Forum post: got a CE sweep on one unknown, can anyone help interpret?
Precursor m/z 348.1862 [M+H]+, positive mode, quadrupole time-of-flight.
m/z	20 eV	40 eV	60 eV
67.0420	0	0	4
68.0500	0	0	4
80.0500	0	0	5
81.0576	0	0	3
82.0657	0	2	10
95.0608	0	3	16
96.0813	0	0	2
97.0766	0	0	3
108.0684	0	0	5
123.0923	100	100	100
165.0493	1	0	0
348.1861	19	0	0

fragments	123.0923 C7H11N2+, 95.0608 C5H7N2+
formula	C17H25N5OS
smiles	CCc1nn(C)cc1CN1CCC(NC(C)=O)(c2nc(C)cs2)C1
